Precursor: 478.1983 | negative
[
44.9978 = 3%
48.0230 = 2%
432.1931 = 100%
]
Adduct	[M+HCOO]-
Formula	C25H27N3O4
Fragments	432.1931 C25H26N3O4-
Rdbe	14
Smiles	CC1Cc2cc(-c3ccc(CNC(=O)C4CCC5(CC4)NC(=O)NC5=O)cc3)ccc2O1
Instrument	Orbitrap ID-X
Collision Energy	20% (normalized)
